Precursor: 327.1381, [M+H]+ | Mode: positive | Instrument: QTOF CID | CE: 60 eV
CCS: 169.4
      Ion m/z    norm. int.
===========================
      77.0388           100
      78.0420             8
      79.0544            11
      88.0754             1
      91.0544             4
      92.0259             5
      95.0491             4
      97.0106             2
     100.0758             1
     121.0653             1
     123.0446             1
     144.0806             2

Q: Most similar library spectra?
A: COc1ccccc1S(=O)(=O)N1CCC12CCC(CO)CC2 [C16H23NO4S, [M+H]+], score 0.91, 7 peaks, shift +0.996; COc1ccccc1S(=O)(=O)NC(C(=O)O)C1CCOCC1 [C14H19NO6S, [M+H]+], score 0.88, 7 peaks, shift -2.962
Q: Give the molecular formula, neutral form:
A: C15H22N2O4S
Q: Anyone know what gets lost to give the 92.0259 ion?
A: C9H19N2O3S
Q: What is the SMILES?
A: COc1ccccc1S(=O)(=O)N1CC(C)(N2CCOCC2)C1
